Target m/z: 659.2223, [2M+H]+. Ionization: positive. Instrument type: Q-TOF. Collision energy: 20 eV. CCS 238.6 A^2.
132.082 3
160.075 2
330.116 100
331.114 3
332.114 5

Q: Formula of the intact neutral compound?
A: C18H19NO3S
Q: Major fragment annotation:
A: 330.116 C18H20NO3S+
Q: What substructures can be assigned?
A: carboxylic acid, amide, benzene ring, thiophene
Q: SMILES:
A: CCc1sc(C(=O)N2CCC(C(=O)O)c3ccccc32)cc1C
